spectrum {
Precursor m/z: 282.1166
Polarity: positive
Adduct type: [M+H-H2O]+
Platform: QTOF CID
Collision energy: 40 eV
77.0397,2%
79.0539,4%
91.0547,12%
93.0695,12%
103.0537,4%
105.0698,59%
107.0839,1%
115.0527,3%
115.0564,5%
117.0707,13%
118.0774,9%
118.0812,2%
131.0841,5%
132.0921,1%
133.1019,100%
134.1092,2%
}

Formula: C14H21NO4S
Smiles: Cc1cc(C)c(C)c(S(=O)(=O)NCCCC(=O)O)c1C
